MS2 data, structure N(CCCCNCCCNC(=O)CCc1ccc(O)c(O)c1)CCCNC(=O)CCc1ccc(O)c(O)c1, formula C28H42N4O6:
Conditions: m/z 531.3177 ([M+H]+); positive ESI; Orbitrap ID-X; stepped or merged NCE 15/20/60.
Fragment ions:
mz <- c(58.065, 100.076, 112.112, 123.044, 136.076, 165.055, 222.113, 293.186, 531.317)
intensity <- c(0.036, 0.085, 0.065, 0.387, 0.020, 0.330, 1.000, 0.467, 0.536)
annotation <- c("C3H8N+", "C5H10NO+", "C7H14N+", "C7H7O2+", "C8H10NO+", "C9H9O3+", "C12H16NO3+", "C16H25N2O3+", "C28H43N4O6+")
